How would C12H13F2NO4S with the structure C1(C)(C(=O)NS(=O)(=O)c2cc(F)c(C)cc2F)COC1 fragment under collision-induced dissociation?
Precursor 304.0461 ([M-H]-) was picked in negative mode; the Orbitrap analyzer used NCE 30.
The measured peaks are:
> 123.0246,9
> 139.0196,100
> 143.0308,9
> 149.0278,4
> 220.0777,9
> 254.0287,7 (C11H9FNO3S-)
> 284.0397,63 (C12H11FNO4S-)
> 304.0461,24 (C12H12F2NO4S-)
